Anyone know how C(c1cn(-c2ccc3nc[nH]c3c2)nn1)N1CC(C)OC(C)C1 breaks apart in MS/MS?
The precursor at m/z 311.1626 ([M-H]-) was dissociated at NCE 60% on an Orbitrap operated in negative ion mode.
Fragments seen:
<mz_array>91.0298 92.0377 115.0301 116.0378 131.0488 132.0567 142.0411 144.0566 155.0490 156.0568 168.0569 169.0648 170.0726 182.0727 183.0679 196.0887 197.0837 209.0839 223.0997</mz_array>
<intensity_array>2.1 4.8 3.2 34.4 41.1 2.2 48.3 2.6 100.0 23.8 88.0 10.7 13.6 50.1 31.0 2.4 3.2 3.8 2.9</intensity_array>
